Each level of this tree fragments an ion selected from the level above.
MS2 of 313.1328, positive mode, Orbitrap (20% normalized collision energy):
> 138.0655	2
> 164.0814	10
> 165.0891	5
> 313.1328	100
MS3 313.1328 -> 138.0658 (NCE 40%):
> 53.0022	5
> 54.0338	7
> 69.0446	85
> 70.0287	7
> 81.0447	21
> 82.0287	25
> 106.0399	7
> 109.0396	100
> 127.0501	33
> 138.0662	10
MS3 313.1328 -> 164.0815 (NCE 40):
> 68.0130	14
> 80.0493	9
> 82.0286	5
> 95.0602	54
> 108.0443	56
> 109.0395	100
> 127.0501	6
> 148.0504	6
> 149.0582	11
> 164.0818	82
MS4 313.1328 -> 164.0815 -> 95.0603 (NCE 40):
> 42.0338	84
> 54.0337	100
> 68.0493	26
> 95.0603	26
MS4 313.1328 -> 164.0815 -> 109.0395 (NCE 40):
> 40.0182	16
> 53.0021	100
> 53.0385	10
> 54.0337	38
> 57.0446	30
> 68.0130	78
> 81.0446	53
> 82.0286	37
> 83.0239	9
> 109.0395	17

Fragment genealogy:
C13H21N4O3S+ -(C7H13NO2S)-> C6H8N3O+
C13H21N4O3S+ -(C5H11NO2S)-> C8H10N3O+ -(C3H3NO)-> C5H7N2+
C13H21N4O3S+ -(C5H11NO2S)-> C8H10N3O+ -(C3H5N)-> C5H5N2O+
adduct: [M+H]+
formula: C13H20N4O3S
smiles: C1CC1S(=O)(=O)N(C)CC1CN(c2nccc(OC)n2)C1
